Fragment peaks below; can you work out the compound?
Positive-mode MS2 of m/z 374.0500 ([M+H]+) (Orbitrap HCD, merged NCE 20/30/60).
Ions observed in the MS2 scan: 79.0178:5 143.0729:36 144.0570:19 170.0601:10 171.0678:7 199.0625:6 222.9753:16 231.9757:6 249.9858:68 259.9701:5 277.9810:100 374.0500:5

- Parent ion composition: C17H17BrN3O2+
- Assignment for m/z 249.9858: C11H9BrNO+
- Seeing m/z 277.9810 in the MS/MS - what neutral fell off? C5H8N2
- Give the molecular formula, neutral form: C17H16BrN3O2
- Please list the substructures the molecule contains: amide; benzene ring; furan; pyrazole; aryl bromide
- Write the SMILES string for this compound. Cc1cc(C)n(Cc2ccc(C(=O)Nc3cccc(Br)c3)o2)n1
